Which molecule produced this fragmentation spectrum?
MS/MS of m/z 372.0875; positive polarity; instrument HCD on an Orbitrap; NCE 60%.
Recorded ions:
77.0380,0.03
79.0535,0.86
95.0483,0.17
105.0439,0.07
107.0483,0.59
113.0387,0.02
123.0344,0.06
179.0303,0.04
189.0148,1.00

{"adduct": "[M+H]+", "formula": "C17H16F3NO3S", "groups": "amide, thioether, benzene ring, furan, trifluoromethyl", "smiles": "c1cc(OC(F)(F)F)cc(C(=O)N2CCSC(c3ccco3)CC2)c1"}
